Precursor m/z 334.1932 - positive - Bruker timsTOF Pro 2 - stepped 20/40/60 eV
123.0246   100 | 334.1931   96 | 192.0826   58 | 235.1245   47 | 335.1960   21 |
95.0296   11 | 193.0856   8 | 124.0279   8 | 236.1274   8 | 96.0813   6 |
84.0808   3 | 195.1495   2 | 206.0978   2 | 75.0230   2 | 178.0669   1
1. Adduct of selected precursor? [M+H]+
2. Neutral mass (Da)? 333.1853
3. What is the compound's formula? C18H24FN3O2
4. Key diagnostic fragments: 84.0808 = tetrahydropyridinium (piperidine type)
5. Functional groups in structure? amide, tertiary amine, benzene ring, piperidine, pyrrolidine, aryl fluoride
6. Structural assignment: C1CCN(C(=O)CN2CCC(NC(=O)c3ccccc3F)CC2)C1
